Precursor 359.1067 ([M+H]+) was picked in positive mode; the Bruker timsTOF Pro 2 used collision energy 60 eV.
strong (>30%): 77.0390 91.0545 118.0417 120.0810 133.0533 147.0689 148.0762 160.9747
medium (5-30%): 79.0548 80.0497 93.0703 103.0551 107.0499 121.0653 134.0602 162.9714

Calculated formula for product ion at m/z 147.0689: C9H9NO+. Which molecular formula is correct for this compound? C18H18N2O4S. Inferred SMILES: N1CCc2ccc(S(=O)(=O)N3CCOc4cc(C)ccc43)cc2C1=O.
